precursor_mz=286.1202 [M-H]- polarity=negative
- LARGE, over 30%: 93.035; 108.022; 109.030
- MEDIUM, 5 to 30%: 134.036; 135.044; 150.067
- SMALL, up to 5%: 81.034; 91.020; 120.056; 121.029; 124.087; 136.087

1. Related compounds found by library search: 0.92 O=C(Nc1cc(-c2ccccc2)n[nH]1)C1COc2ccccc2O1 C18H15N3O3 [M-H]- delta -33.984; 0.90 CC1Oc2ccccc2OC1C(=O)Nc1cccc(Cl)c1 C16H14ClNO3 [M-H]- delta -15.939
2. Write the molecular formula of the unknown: C15H17N3O3
3. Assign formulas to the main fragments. 135.044 C8H7O2-; 134.036 C6H4N3O-; 109.030 C6H5O2-; 108.022 C4H2N3O-; 93.035 C6H5O-
4. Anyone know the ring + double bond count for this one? 9
5. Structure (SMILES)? CC(C)c1cc(NC(=O)C2COc3ccccc3O2)[nH]n1
6. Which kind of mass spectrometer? Bruker timsTOF Pro 2
7. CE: 60 eV
8. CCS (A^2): 173.6
